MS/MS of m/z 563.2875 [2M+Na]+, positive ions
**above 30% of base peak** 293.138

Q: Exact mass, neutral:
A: 270.1481
Q: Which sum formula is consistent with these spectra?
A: C15H18N4O
Q: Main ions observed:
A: 293.138 C15H18N4NaO+
Q: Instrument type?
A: Bruker timsTOF Pro 2
Q: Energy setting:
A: 20/40/60 eV combined
Q: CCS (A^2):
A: 253.5
